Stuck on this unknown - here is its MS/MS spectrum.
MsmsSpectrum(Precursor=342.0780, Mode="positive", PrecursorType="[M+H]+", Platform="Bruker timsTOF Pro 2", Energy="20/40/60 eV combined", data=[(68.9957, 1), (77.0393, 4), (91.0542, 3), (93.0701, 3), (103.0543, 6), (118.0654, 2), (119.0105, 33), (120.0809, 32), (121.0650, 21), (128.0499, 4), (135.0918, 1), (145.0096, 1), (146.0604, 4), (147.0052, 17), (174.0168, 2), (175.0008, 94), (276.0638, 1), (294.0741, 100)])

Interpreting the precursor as [M+H]+ gives M = 342.0780 - 1.0073, i.e. 341.0707 Da.
Of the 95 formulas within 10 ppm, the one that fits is C16H14F3NO2S (+2.9 ppm, RDBE 9).
So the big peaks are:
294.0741 C15H11F3NO2+, loss of methanethiol (CH4S)
147.0052 C6H2F3O+, loss of C10H13NOS
146.0604 C9H8NO+, loss of C7H7F3OS
128.0499 C9H6N+, loss of C7H9F3O2S
120.0809 C8H10N+, loss of C8H5F3O2S
119.0105 C5H2F3+, loss of C11H13NO2S
103.0543 C8H7+, loss of C8H8F3NO2S
93.0701 C7H9+, loss of C9H6F3NO2S
Bond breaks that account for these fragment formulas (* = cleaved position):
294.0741 *CCc1ccc(NC(=O)c2cc(F)c(F)c(O)c2F)cc1
147.0052 *c1cc(F)c(F)c(O)c1F
146.0604 *CCc1ccc(NC(*)=O)cc1
120.0809 *CCc1ccc(N*)cc1
The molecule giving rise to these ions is CSCCc1ccc(NC(=O)c2cc(F)c(F)c(O)c2F)cc1 (C16H14F3NO2S).
